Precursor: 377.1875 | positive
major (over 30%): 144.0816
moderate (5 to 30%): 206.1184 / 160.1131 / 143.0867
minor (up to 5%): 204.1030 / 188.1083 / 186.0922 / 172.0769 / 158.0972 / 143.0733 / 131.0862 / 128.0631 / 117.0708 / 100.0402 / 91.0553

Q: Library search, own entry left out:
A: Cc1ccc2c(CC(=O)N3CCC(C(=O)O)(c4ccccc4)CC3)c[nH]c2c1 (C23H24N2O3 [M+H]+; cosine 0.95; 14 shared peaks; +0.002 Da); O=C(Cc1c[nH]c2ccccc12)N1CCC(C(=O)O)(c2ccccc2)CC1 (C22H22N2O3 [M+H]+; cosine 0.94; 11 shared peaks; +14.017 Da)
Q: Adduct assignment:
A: [M+H]+
Q: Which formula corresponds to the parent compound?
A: C23H24N2O3
Q: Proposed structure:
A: C1CC(C(=O)O)(c2ccccc2)CCN1C(=O)Cc1c[nH]c2cccc(C)c12
Q: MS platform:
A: Bruker timsTOF Pro 2
Q: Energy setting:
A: 40 eV
Q: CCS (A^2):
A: 194.0
